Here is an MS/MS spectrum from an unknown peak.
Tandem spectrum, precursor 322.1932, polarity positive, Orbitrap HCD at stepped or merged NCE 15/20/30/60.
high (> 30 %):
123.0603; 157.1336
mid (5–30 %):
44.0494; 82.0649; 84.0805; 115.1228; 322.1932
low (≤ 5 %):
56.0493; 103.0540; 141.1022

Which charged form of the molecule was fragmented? [M+H]+. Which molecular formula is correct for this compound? C17H24FN3O2. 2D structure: CC(=O)N1CCC(CN(C)C(=O)NCc2ccc(F)c(C)c2)C1.
